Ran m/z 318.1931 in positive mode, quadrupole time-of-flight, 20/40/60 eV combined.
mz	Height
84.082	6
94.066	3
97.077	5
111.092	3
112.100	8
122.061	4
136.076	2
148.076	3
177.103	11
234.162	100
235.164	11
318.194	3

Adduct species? [M+H]+. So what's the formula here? C16H23N5O2. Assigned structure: COc1cc(CN2CCN(C(C)c3nc(C)no3)CC2)ccn1.
